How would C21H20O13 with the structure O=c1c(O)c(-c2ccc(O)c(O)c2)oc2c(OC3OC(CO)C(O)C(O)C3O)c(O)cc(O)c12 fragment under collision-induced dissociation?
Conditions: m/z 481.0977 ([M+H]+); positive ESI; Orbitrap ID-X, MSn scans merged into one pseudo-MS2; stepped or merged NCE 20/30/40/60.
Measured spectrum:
s (30-100%) | 319.0447
m (5-30%) | 137.0232 / 169.0131 / 245.0444 / 481.0976
w (0-5%) | 55.0178 / 68.9970 / 123.0439 / 147.0440 / 171.0441 / 181.0131 / 199.0390 / 217.0497 / 273.0395 / 301.0344
